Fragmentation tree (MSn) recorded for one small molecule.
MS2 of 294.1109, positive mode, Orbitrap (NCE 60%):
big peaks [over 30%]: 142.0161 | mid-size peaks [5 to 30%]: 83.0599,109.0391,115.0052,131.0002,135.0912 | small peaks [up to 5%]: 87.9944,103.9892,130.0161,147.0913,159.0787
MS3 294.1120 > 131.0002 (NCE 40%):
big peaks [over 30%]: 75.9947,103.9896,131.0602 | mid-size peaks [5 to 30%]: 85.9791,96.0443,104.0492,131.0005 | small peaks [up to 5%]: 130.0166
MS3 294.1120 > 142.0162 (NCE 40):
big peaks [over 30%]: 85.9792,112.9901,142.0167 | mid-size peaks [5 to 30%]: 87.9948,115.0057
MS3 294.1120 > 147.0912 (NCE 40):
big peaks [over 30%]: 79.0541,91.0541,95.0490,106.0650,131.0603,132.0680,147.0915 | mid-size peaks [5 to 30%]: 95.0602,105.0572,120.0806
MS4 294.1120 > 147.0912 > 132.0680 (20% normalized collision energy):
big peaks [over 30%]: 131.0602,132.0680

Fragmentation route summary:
C13H17ClN5O+ -(C8H12N2O)-> C5H5ClN3+
C13H17ClN5O+ -(C4H6ClN3O)-> C9H11N2+ -(CH3)-> C8H8N2+
{"adduct": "[M+H]+", "formula": "C13H16ClN5O", "smiles": "Cn1nccc1C1(O)CCN(c2ncncc2Cl)CC1"}
